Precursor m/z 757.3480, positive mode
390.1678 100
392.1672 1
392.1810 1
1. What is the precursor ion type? [2M+Na]+
2. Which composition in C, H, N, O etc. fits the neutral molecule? C22H25NO4
3. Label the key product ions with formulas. 390.1678 C22H25NNaO4+
4. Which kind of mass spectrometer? Bruker timsTOF Pro 2
5. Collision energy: 60 eV
6. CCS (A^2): 275.9
